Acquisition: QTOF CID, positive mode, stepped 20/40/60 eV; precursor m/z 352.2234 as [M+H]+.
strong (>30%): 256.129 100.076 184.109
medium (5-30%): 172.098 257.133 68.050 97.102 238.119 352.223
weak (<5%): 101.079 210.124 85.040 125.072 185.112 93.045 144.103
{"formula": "C18H29N3O4", "smiles": "COC1CC(c2nnc(C)o2)N(C(=O)C(C)OC2CCCC(C)C2)C1"}
